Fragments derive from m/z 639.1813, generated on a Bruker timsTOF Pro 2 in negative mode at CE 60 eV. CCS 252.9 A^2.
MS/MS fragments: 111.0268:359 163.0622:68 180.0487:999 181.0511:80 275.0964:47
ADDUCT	[2M-H]-
FORMULA	C14H16N4O3S
FRAGMENTS	111.0268 C6H7S-
GROUPS	carboxylic acid; amide; thiophene
SMILES	Cc1cc(C(=O)N2Cc3nnc(C)n3CC2C(=O)O)sc1C
NAME	7-(4,5-dimethylthiophene-2-carbonyl)-3-methyl-5H,6H,7H,8H-[1,2,4]triazolo[4,3-a]pyrazine-6-carboxylic acid
